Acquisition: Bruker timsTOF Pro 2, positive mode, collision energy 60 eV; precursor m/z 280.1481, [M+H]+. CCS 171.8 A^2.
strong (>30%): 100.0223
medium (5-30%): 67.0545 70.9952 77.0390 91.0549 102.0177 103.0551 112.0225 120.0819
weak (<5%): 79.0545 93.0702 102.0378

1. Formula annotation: C14H21N3OS
2. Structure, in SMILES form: Cc1ncc(CN(C)C(=O)NC(C2CC2)C2CC2)s1
3. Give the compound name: 3-(dicyclopropylmethyl)-1-methyl-1-[(2-methyl-1,3-thiazol-5-yl)methyl]urea
